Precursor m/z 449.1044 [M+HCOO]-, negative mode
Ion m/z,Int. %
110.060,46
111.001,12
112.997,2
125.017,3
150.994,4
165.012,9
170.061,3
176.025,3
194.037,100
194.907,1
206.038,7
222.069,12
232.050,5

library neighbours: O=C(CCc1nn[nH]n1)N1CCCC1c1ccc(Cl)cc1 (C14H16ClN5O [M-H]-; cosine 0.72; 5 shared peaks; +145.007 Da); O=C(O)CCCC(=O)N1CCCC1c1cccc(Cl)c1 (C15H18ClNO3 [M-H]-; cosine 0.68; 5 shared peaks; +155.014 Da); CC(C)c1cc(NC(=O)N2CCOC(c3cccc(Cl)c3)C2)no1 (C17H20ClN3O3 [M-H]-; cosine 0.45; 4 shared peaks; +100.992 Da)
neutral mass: 404.1058
candidate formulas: C21H22Cl2N2O2 (+0.9 ppm), C16H21FN2O7S (+2.1 ppm), C18H15F3N6S (+7.7 ppm), C16H20Cl2F2N6 (-8.1 ppm), C14H21FN6O3S2 (-9.6 ppm); 202 CHNOPSFCl formulas within 10 ppm
formula: C21H22Cl2N2O2
fragments: 222.069 C12H13ClNO-; 194.037 C10H9ClNO-; 110.060 C6H8NO-
smiles: CC(=O)NC(CC(=O)N1CCCC1c1ccc(Cl)cc1)c1ccc(Cl)cc1
instrument: Bruker timsTOF Pro 2
collision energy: 60 eV
ccs: 204.7
